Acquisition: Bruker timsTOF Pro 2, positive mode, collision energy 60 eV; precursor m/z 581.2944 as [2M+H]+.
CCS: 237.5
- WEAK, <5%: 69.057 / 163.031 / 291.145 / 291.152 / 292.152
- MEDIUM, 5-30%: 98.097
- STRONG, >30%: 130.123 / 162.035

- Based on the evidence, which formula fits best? C16H19FN2O2
- What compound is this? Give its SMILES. COCC1(C)CCN(C(=O)c2c[nH]c3cccc(F)c23)C1
